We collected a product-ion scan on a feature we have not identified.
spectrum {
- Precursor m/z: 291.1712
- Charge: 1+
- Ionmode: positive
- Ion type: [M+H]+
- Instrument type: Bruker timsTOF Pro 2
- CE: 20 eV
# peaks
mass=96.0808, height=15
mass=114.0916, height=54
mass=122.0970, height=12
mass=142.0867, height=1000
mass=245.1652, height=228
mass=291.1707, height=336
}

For [M+H]+ the neutral molecule weighs 291.1712 - 1.0073 = 290.1639.
There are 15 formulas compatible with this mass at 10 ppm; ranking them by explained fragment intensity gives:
C16H22N2O3 +3.0 ppm, 100%
C10H23N6O2P +6.6 ppm, 100%
C13H23FN2O4 -0.9 ppm, 83%
Tie-break: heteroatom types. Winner C16H22N2O3 (+3.0 ppm, RDBE 7); runner-up C10H23N6O2P needs more element kinds.
The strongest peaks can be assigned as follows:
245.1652 C15H21N2O+, loss of formic acid (or H2O + CO) (CH2O2)
142.0867 C7H12NO2+, loss of C9H11NO
114.0916 C6H12NO+, loss of C10H11NO2
The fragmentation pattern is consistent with C(=O)(CN1CCCCC1C(=O)O)N(CC)c1ccccc1, formula C16H22N2O3.
